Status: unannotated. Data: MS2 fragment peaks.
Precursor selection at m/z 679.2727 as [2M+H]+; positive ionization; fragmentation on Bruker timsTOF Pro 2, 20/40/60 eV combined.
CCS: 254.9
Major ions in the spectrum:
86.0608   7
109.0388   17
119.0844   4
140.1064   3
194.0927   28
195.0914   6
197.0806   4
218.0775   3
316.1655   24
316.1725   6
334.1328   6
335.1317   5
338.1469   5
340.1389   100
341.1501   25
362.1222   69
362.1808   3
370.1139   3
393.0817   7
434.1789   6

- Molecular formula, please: C17H17N5O3
- Predicted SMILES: Cc1cc(C(=O)N2CCOCC2c2noc(-c3ccccc3)n2)[nH]n1
- Identify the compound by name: 4-(3-methyl-1H-pyrazole-5-carbonyl)-3-(5-phenyl-1,2,4-oxadiazol-3-yl)morpholine
